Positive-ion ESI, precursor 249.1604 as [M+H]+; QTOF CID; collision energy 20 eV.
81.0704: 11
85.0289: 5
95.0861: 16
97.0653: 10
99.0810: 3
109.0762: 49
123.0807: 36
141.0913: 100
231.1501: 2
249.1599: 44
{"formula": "C14H20N2O2", "precursor_ion": "C14H21N2O2+", "smiles": "Cc1ccnc(NC(=O)CCC2CCCCO2)c1"}
